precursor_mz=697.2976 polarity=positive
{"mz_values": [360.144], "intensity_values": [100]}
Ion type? [2M+Na]+. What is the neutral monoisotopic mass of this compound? 337.1539. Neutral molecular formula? C18H19N5O2. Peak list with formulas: 360.144 C18H19N5NaO2+. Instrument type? Bruker timsTOF Pro 2. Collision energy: 20/40/60 eV combined. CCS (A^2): 253.8.
